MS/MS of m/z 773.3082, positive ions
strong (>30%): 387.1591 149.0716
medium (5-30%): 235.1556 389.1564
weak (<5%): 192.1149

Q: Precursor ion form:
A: [2M+H]+
Q: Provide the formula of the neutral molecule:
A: C20H23ClN4O2
Q: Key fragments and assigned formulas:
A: 235.1556 C12H19N4O+; 149.0716 C8H9N2O+
Q: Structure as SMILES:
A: O=C(Cc1ccc(Cl)cc1)N1CCN(C(=O)c2[nH]nc3c2CCCC3)CC1
Q: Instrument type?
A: Bruker timsTOF Pro 2
Q: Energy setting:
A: stepped 20/40/60 eV
Q: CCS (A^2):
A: 259.2
